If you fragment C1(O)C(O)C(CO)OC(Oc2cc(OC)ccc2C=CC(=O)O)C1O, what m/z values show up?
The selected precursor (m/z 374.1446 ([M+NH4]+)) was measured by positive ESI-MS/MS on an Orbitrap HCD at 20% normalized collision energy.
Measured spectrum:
abundant: 195.065 [C10H11O4+]. less abundant: 153.055 [C8H9O3+],177.055 [C10H9O3+].
